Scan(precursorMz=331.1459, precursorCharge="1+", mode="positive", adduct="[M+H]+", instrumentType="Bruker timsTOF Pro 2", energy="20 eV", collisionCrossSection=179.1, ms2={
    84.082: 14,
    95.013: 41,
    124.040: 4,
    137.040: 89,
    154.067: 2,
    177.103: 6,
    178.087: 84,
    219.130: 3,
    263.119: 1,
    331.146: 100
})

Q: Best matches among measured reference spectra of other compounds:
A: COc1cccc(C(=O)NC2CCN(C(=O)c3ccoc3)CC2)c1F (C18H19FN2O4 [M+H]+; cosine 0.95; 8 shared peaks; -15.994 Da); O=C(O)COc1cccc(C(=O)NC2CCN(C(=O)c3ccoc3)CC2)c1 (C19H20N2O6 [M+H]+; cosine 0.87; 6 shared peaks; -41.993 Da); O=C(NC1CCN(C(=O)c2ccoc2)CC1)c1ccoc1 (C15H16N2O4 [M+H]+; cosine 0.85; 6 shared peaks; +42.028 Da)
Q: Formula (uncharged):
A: C18H19FN2O3
Q: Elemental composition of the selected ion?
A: C18H20FN2O3+
Q: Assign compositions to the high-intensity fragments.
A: 178.087 C10H12NO2+; 177.103 C10H13N2O+; 137.040 C8H6FO+; 124.040 C6H6NO2+; 84.082 C5H10N+
Q: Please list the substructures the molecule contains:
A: amide, benzene ring, piperidine, furan, aryl fluoride
Q: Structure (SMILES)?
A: c1occc1C(=O)N1CCC(NC(=O)c2cc(C)ccc2F)CC1
